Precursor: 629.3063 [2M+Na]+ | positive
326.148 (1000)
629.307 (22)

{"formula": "C16H21N3O3", "instrument": "Bruker timsTOF Pro 2", "collision_energy": "20/40/60 eV combined", "ccs": "242.8"}
